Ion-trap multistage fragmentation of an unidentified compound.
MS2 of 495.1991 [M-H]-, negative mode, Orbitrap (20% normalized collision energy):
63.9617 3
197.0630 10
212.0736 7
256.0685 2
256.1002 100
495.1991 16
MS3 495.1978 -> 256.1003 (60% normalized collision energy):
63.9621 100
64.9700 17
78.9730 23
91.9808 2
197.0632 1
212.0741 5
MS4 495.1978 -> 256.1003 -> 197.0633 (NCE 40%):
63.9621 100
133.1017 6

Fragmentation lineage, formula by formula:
C24H35N2O5S2- -(C12H17NO2S)-> C12H18NO3S- -(C2H5NO)-> C10H13O2S-
FORMULA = C24H36N2O5S2
SMILES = c1(C)cc(C)c(C)c(S(=O)(=O)NCCN(CCO)S(=O)(=O)c2c(C)c(C)cc(C)c2C)c1C
